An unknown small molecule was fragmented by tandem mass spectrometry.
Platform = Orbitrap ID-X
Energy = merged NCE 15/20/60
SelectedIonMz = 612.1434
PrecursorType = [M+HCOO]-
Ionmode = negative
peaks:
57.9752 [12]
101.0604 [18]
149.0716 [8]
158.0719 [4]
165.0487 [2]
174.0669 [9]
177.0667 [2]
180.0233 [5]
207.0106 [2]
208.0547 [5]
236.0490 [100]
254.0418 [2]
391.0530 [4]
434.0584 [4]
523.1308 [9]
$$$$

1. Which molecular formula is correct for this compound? C23H29N5O8S2
2. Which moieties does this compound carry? ester; amide; lactam; aniline nitrogen; carbamate; thioether; thiazole
3. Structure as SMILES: CCC=C(C(=O)NC1C(=O)N2C(C(=O)OCOC(=O)C(C)(C)C)=C(COC(N)=O)CSC12)c1csc(N)n1
4. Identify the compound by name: Cefcapene pivoxil
